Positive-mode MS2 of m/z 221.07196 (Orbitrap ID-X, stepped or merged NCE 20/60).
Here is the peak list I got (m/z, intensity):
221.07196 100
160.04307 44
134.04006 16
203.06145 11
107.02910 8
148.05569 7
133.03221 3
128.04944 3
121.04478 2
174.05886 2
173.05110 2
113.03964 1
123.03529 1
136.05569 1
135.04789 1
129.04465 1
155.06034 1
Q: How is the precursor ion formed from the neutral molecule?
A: [M+H]+
Q: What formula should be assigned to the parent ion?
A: C11H10FN2O2+
Q: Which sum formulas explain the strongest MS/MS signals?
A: 203.06145 C11H8FN2O+, 160.04307 C9H5FN2+
Q: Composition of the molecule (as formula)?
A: C11H9FN2O2
Q: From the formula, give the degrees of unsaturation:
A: 8
Q: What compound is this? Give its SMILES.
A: Cc1cc(C(=O)O)nn1-c1ccc(F)cc1
